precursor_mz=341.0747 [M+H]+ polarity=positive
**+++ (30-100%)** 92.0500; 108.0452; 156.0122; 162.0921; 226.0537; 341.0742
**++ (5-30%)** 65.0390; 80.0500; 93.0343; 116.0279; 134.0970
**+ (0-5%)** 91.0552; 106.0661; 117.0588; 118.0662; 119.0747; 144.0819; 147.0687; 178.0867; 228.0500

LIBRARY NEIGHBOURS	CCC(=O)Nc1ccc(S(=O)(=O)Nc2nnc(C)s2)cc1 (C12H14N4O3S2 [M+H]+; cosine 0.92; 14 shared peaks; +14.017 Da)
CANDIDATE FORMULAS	C11H17ClN2O8 (+0.2 ppm), C13H16N4O3S2 (+3.1 ppm), C9H14ClFN6O5 (-7.1 ppm), C10H12N8O4S (-8.2 ppm); 116 CHNOPSFCl formulas within 10 ppm
FORMULA	C13H16N4O3S2
FRAGMENTS	226.0537 C10H12NO3S+; 162.0921 C10H12NO+; 156.0122 C6H6NO2S+
SMILES	Cc1nnc(NS(=O)(=O)c2ccc(NC(=O)C(C)C)cc2)s1
INSTRUMENT	Bruker timsTOF Pro 2
COLLISION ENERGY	stepped 20/40/60 eV
CCS	184.3
